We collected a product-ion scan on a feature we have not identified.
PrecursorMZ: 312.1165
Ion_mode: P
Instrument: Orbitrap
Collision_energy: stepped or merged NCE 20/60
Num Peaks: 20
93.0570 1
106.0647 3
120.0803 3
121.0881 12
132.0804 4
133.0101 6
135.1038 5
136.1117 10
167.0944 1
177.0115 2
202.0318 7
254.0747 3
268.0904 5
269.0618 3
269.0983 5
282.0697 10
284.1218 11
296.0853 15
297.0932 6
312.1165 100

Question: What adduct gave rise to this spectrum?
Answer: [M+H]+
Question: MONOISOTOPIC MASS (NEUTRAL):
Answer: 311.1092
Question: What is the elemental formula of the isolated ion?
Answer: C17H18N3OS+
Question: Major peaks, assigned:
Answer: 296.0853 C16H14N3OS+, 284.1218 C16H18N3S+, 121.0881 C8H11N+
Question: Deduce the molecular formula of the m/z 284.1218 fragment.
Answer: C16H18N3S+
Question: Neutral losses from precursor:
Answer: CO (carbon monoxide) to 284.1218
Question: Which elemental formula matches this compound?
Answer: C17H17N3OS
Question: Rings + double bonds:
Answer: 11
Question: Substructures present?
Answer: amide; benzene ring; pyridine; thiazole
Question: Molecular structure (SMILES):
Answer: CC(C)(C)c1cc(C(=O)Nc2nc3ccccc3s2)ccn1
